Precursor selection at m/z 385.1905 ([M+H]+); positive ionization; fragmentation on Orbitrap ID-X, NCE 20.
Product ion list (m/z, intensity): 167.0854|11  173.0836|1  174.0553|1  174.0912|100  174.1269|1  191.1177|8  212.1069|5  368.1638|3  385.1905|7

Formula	C25H24N2O2
Smiles	c1cccc(C(C(=O)NCCc2c[nH]c3ccc(OC)cc23)c2ccccc2)c1
Name	N-[2-(5-methoxy-1H-indol-3-yl)ethyl]-2,2-diphenylacetamide
